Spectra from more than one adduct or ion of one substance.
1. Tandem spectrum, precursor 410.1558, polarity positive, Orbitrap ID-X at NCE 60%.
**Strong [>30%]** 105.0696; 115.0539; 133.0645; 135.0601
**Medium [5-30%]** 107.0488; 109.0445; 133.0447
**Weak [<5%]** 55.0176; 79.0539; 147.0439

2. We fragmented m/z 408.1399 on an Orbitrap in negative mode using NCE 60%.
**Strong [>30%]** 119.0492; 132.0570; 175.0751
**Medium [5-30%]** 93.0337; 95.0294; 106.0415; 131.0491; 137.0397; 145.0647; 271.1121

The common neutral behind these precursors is 409.1485 from 410.1558 as [M+H]+; 409.1472 from 408.1399 as [M-H]-.
Formula	C24H21F2NO3
Fragments	from the [M+H]+ precursor, 135.0601 C9H8F+, 133.0645 C9H9O+, 133.0447 C9H6F+, 115.0539 C9H7+, 105.0696 C8H9+
Class	Lactams / Beta lactams
Smiles	O=C1C(CCC(O)c2ccc(F)cc2)C(c2ccc(O)cc2)N1c1ccc(F)cc1
Name	Ezetimibe
